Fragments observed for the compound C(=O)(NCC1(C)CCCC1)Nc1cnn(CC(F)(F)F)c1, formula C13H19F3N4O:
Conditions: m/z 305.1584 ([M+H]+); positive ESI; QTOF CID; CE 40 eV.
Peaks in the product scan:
strong (>30%): 139.0490 166.0600 [C5H7F3N3+] 192.0389 [C6H5F3N3O+]
medium (5-30%): 97.0641 [C6H9O+] 110.0217 112.0375 119.0423 122.0355 [C5H4N3O+] 164.0437 [C5H5F3N3+] 172.0325 [C6H4F2N3O+] 209.0651 [C6H8F3N4O+]
weak (<5%): 97.1020 [C7H13+] 137.0335 149.0330 [C5H4F3N2+]
